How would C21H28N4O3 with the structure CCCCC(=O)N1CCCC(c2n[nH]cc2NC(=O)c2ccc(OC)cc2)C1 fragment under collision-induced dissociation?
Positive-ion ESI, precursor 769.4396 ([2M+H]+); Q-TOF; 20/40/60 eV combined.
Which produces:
major (30-100%) at m/z 385.224 [C21H29N4O3+], 135.045 [C8H7O2+].
moderate (5-30%) at m/z 301.166 [C16H21N4O2+], 367.213 [C21H27N4O2+].
minor (0-5%) at m/z 283.155 [C16H19N4O+], 233.176 [C13H21N4+].
